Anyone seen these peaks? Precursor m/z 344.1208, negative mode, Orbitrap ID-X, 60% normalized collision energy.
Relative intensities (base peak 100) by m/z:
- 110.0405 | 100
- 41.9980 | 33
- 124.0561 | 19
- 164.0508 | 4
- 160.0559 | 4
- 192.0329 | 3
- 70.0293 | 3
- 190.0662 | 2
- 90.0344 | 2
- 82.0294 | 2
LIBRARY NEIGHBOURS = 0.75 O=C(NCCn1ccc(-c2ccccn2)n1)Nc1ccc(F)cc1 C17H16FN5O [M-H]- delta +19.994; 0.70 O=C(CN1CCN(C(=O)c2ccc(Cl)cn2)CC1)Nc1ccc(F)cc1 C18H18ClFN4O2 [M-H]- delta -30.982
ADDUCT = [M-H]-
NEUTRAL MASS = 345.1289
CANDIDATE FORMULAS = C15H21ClF5N (-0.6 ppm), C15H24ClN3O2S (+0.9 ppm), C18H17F2N3O2 (-2.3 ppm), C20H21ClFNO (-4.3 ppm); 35 CHNOPSFCl formulas within 5 ppm
FORMULA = C18H17F2N3O2
FRAGMENTS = 160.0559 C10H7FN-, 124.0561 C7H7FN-, 110.0405 C6H5FN-, 41.9980 CNO-
RDBE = 11
SMILES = Cc1cc(N2CCC(NC(=O)Nc3ccc(F)cc3)C2=O)ccc1F
NAME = 3-[1-(4-FLUORO-3-METHYLPHENYL)-2-OXOPYRROLIDIN-3-YL]-1-(4-FLUOROPHENYL)UREA
